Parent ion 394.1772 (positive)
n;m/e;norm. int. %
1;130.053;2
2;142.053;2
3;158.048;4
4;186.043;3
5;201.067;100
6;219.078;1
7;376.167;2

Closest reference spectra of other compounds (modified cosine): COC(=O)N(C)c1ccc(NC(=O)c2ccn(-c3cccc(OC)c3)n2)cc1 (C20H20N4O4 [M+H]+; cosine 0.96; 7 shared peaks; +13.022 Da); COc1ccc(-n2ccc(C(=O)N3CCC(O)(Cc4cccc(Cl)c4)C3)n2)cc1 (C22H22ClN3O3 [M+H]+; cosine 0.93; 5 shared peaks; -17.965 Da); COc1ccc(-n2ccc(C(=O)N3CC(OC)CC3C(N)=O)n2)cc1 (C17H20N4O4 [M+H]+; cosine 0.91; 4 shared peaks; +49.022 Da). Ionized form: [M+H]+. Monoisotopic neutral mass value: 393.1689. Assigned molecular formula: C22H23N3O4. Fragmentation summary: 201.067 C11H9N2O2+, 186.043 C10H6N2O2+, 158.048 C9H6N2O+. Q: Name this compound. methyl 2-{4-[1-(3-methoxyphenyl)-1H-pyrazole-3-amido]phenyl}-2-methylpropanoate. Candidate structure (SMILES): COC(=O)C(C)(C)c1ccc(NC(=O)c2ccn(-c3cccc(OC)c3)n2)cc1. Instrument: Bruker timsTOF Pro 2. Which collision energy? 40 eV. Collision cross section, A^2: 209.3.
